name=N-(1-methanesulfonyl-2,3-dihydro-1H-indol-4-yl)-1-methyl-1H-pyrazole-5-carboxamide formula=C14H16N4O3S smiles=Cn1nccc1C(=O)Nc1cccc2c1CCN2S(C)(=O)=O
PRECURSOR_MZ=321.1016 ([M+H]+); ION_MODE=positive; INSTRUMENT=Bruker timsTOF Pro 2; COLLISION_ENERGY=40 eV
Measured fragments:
83.0608/34 95.0247/11 106.0662/42 109.0408/33 116.0505/16
117.0540/15 132.0690/100 133.0764/31 156.0686/12 157.0781/19
183.0798/50 199.0993/32 213.1129/29 214.1183/19 215.1058/17
241.1091/31
